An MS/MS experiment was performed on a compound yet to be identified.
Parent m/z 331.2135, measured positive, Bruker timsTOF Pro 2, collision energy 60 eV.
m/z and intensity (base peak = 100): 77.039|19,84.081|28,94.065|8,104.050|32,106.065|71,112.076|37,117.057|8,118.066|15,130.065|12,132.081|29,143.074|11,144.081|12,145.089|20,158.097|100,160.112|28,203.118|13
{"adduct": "[M+H]+", "formula": "C18H26N4O2", "smiles": "NC(=O)C1CCN(C(=O)NCC2CCN(c3ccccc3)C2)CC1"}
